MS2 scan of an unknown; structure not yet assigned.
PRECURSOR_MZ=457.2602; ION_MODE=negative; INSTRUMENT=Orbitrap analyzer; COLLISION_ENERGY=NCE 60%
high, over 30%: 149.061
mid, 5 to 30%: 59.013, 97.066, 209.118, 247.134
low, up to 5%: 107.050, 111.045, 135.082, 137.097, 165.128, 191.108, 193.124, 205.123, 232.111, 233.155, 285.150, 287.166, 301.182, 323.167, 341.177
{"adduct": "[M-H]-", "formula": "C27H38O6", "smiles": "CC(CCC(=O)O)C1CC(=O)C2(C)C3=C(C(=O)CC12C)C1(C)CCC(=O)C(C)(C)C1CC3O", "name": "lucidenic acid A", "main_genus": "Ganoderma"}
